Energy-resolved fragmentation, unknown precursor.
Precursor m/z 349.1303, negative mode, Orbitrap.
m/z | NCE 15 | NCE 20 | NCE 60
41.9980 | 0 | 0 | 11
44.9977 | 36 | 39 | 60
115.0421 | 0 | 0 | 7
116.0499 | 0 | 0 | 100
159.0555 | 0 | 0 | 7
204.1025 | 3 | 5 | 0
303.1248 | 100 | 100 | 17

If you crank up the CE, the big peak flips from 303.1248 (C18H15N4O-) to 116.0499 (C8H6N-).
In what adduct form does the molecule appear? [M+HCOO]-. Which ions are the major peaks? 303.1248 C18H15N4O-; 116.0499 C8H6N-; 41.9980 CNO-. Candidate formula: C18H16N4O. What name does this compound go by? N-[(1-METHYL-1H-1,3-BENZODIAZOL-5-YL)METHYL]-1H-INDOLE-6-CARBOXAMIDE. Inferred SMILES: Cn1cnc2cc(CNC(=O)c3ccc4cc[nH]c4c3)ccc21.
